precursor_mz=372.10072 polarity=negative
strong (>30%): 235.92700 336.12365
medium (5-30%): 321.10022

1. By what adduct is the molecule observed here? [M+Cl]-
2. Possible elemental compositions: C12H20F5NO4 (+0.2 ppm), C20H19NO4 (-0.3 ppm), C15H19F4NO3 (+3.6 ppm); 31 CHNOPSFCl formulas within 5 ppm
3. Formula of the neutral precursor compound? C20H19NO4
4. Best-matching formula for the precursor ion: C20H19ClNO4-
5. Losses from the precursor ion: ClH (hydrogen chloride) to 336.12365
6. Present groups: amide; methoxy; benzene ring
7. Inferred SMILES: COc1cc(C(=O)Nc2ccc3ccccc3c2)cc(OC)c1OC
8. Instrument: Orbitrap ID-X, MSn scans merged into one pseudo-MS2
9. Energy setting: merged NCE 15/20/40/60
